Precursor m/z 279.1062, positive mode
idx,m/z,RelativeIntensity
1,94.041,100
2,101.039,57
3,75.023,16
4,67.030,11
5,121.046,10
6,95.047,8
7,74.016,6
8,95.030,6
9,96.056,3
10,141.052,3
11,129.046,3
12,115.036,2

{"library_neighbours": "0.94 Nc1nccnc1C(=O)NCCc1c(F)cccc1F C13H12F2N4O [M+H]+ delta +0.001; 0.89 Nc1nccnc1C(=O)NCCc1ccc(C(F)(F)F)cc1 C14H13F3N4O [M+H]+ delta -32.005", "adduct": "[M+H]+", "candidate_formulas": "C10H13F3N4O2 (-0.5 ppm), C13H12F2N4O (+3.6 ppm), C13H15FN4S (-4.4 ppm), C12H16F2O5 (+8.4 ppm), C10H16F2N4OS (-8.5 ppm); 26 CHNOPSFCl formulas within 10 ppm", "formula": "C13H12F2N4O", "fragments": "96.056 C4H6N3+; 95.030 C6H4F+; 75.023 C6H3+", "rdbe": "9", "name": "3-amino-N-[2-(3,5-difluorophenyl)ethyl]pyrazine-2-carboxamide", "smiles": "Nc1nccnc1C(=O)NCCc1cc(F)cc(F)c1", "instrument": "Bruker timsTOF Pro 2", "collision_energy": "60 eV", "ccs": "164.7"}
